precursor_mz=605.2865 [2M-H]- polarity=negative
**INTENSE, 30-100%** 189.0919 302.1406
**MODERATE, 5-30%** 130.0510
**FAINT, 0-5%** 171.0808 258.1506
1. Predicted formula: C17H21NO4
2. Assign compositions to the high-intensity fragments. 302.1406 C17H20NO4-; 189.0919 C12H13O2-; 130.0510 C5H8NO3-
3. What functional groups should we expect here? carboxylic acid, amide, benzene ring, morpholine
4. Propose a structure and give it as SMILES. O=C(O)C1COCCN1C(=O)CC1CCc2ccccc2C1
5. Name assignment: 4-[2-(1,2,3,4-tetrahydronaphthalen-2-yl)acetyl]morpholine-3-carboxylic acid
6. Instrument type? Bruker timsTOF Pro 2
7. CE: 40 eV
8. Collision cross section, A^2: 240.3
